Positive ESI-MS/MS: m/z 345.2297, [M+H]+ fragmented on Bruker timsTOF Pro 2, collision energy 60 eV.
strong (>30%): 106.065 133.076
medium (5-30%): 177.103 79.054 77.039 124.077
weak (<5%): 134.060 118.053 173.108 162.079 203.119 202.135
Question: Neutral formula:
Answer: C19H28N4O2
Question: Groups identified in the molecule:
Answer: amide, urea, pyridine, piperazine
Question: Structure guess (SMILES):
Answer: CCc1ccnc(C(=O)N2CCN(C(=O)NC3CCCCC3)CC2)c1
